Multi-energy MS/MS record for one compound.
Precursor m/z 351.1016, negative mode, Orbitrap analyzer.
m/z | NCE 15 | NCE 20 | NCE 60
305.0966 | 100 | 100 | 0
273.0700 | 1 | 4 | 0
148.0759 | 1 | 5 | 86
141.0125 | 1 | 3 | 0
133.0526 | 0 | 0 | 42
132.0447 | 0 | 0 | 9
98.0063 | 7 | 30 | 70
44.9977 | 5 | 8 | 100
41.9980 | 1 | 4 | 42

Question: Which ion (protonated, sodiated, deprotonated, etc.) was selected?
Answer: [M+HCOO]-
Question: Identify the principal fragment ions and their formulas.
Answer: 305.0966 C15H17N2O3S-; 148.0759 C9H10NO-; 98.0063 C4H4NS-; 41.9980 CNO-
Question: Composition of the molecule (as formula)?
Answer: C15H18N2O3S
Question: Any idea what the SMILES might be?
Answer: COc1cccc(C(CNC(=O)Nc2cccs2)OC)c1
